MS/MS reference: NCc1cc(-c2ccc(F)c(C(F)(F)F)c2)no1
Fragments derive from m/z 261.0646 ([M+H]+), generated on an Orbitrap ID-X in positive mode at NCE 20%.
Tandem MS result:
BIG PEAKS (over 30%) at m/z 244.0383 [C11H6F4NO+], 261.0649 [C11H9F4N2O+].
MID-SIZE PEAKS (5 to 30%) at m/z 204.0434 [C9H6F4N+], 232.0384 [C10H6F4NO+].
